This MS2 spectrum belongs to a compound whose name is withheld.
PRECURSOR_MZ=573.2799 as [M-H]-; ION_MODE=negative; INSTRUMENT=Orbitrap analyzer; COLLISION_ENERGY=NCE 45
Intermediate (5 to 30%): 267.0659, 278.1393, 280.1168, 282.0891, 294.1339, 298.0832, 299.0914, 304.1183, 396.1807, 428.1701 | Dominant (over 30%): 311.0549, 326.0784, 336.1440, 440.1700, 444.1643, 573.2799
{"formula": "C30H42N2O9", "rdbe": "11", "class": "Benzenoids > Benzene and substituted derivatives > Benzophenones", "smiles": "CCc1c(O)cc(O)c(C(=O)c2ccc(OCCN3CCOCC3)c(OC)c2)c1CC(=O)N(CCOC)CCOC"}
